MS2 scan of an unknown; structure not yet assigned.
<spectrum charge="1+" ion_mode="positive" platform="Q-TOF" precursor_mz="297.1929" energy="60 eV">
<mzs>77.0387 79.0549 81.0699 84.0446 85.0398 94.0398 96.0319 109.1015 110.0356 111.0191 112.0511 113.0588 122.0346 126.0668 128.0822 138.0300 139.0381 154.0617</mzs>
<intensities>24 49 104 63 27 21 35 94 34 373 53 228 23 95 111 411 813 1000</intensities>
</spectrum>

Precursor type [M+H]+; M(neutral) = 297.1929 - 1.0073 = 296.1856 Da.
Considering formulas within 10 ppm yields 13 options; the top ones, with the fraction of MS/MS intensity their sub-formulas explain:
C14H24N4O3 +2.6 ppm, 100%
C12H29N2O4P -2.9 ppm, 49%
C12H26F2N4S +3.4 ppm, 70%
C9H25ClN8O +5.5 ppm, 74%
Preferred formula C14H24N4O3 -- +2.6 ppm, RDBE 5, strongest fragment support.
Fragment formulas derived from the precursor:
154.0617 C6H8N3O2+, loss of C8H17NO
138.0300 C5H4N3O2+, loss of C9H21NO
128.0822 C5H10N3O+, loss of C9H15NO2
126.0668 C5H8N3O+, loss of C9H17NO2
113.0588 C6H9O2+, loss of C8H16N4O
112.0511 C4H6N3O+, loss of C10H19NO2
109.1015 C8H13+, loss of C6H12N4O3
84.0446 C4H6NO+, loss of C10H19N3O2
81.0699 C6H9+, loss of C8H16N4O3
Suggested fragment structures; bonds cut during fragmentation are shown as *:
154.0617 *C(=O)Nc1cc(OC)n(C)n1
128.0822 *Nc1cc(OC)n(C)n1
126.0668 *Nc1cc(OC)n(C)n1
109.1015 *CC1(*)CCC(C)CC1
The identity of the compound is O=C(NCC1(O)CCC(C)CC1)Nc1cc(OC)n(C)n1, formula C14H24N4O3.
